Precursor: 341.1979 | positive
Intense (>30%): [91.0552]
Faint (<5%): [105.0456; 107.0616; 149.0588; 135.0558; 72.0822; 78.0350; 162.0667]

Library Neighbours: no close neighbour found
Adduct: [M+H]+
Neutral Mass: 340.1899
Candidate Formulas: C16H33FO2S2 (+0.1 ppm), C19H24N4O2 (+2.1 ppm), C12H21FN10O (+6.6 ppm), C12H29FN6S2 (+8.0 ppm); 39 CHNOPSFCl formulas within 10 ppm
Formula: C19H24N4O2
Groups: amide, benzene ring, pyridine
Name: N-benzyl-4-{[(diethylcarbamoyl)methyl]amino}pyridine-2-carboxamide
Smiles: N(Cc1ccccc1)C(=O)c1cc(NCC(=O)N(CC)CC)ccn1
Instrument: Bruker timsTOF Pro 2
Collision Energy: 60 eV
Ccs: 195.0
